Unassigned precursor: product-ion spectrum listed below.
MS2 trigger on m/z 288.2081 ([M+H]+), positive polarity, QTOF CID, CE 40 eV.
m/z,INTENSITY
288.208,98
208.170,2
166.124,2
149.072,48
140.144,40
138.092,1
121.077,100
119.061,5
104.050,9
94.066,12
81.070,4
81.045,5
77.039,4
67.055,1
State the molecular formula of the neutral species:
C17H25N3O
Suggested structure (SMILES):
C1(C(=O)N2CCC(C3CCCC3)C2)CCn2cncc2C1
